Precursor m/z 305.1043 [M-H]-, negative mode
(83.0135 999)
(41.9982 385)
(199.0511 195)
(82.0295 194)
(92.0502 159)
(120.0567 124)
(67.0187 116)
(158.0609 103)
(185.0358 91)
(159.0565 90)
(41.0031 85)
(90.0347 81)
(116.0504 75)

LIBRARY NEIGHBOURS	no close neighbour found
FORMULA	C17H14N4O2
DIAGNOSTIC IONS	41.9982 = cyanate
SMILES	Cc1onc(-c2ccccc2)c1C(=O)NN=Cc1ccncc1
NAME	5-methyl-3-phenyl-N'-(4-pyridinylmethylene)-4-isoxazolecarbohydrazide
INSTRUMENT	Orbitrap ID-X
COLLISION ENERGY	NCE 60
